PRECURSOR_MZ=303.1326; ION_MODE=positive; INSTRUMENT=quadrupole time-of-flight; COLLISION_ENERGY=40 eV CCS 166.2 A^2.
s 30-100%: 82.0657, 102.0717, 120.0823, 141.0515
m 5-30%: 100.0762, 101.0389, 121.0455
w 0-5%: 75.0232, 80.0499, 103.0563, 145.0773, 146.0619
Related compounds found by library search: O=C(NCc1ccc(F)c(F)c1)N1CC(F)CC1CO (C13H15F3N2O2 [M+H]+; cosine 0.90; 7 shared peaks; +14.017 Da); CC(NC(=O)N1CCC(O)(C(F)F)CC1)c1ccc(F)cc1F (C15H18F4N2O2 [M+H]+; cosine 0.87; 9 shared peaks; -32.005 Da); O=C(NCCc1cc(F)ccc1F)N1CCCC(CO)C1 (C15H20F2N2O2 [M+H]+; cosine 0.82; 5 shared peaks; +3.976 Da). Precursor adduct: [M+H]+. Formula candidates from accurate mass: C12H22F3O3P (-1.8 ppm), C14H17F3N2O2 (+3.7 ppm), C11H24ClFN2O2S (+7.3 ppm), C19H17F3 (-9.6 ppm); 41 CHNOPSFCl formulas within 10 ppm. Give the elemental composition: C14H17F3N2O2. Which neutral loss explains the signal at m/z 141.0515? C6H11FN2O2. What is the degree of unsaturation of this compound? 6. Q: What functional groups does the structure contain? alcohol, urea, benzene ring, pyrrolidine, aryl fluoride. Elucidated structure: CC(NC(=O)N1CC(F)CC1CO)c1ccc(F)cc1F.
